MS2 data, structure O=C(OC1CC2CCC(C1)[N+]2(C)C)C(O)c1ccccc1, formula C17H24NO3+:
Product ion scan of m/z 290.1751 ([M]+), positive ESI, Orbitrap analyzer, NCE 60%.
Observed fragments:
<ions>
<peak mz="156.1381" intensity="48"/>
<peak mz="138.1275" intensity="100"/>
<peak mz="112.1118" intensity="5"/>
<peak mz="95.0852" intensity="12"/>
<peak mz="95.0488" intensity="8"/>
<peak mz="93.0695" intensity="60"/>
<peak mz="91.0538" intensity="23"/>
<peak mz="82.0647" intensity="3"/>
<peak mz="77.0382" intensity="4"/>
<peak mz="72.0803" intensity="2"/>
<peak mz="71.0726" intensity="9"/>
<peak mz="70.0648" intensity="2"/>
<peak mz="67.0539" intensity="12"/>
<peak mz="58.0648" intensity="2"/>
<peak mz="46.0649" intensity="18"/>
<peak mz="44.0493" intensity="6"/>
</ions>
